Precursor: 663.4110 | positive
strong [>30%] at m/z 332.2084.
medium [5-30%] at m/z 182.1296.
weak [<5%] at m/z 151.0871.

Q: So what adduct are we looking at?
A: [2M+H]+
Q: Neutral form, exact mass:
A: 331.2008
Q: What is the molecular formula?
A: C17H25N5O2
Q: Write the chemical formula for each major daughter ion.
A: 332.2084 C17H26N5O2+, 182.1296 C9H16N3O+, 151.0871 C8H11N2O+
Q: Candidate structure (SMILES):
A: Cc1n[nH]c(C)c1C1COCCN1Cc1ccc(C(=O)N(C)C)[nH]1
Q: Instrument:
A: Bruker timsTOF Pro 2
Q: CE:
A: 20 eV
Q: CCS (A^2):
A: 254.7
